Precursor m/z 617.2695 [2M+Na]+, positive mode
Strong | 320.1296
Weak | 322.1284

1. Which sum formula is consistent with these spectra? C15H23NO3S
2. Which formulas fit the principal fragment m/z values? 320.1296 C15H23NNaO3S+
3. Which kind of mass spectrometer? Bruker timsTOF Pro 2
4. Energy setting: 20 eV
5. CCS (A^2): 249.1
